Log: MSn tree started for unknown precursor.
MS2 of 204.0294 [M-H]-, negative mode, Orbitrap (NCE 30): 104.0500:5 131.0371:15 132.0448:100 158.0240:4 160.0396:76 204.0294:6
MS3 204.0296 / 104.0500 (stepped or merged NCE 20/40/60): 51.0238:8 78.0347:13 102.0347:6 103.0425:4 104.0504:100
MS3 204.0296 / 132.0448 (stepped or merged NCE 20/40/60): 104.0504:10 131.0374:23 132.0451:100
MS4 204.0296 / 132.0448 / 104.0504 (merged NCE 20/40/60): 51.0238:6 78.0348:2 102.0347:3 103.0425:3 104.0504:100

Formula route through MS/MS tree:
C10H6NO4-, minus C2O3 gives C8H6NO-, minus CO gives C7H6N-
Formula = C10H7NO4
Class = Organoheterocyclic compounds / Pyridines and derivatives
Smiles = O=C(O)c1ccc(-c2ccco2)[nH]c1=O
